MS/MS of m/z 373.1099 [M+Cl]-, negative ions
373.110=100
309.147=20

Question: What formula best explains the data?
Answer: C15H22N4O3S
Question: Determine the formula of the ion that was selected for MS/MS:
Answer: C15H22ClN4O3S-
Question: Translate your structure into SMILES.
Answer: Cc1cc2c(cc1NC(=O)NC1CCCC1)N(C)S(=O)(=O)N2C
Question: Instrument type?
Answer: Orbitrap ID-X
Question: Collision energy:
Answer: NCE 15/20/60 merged
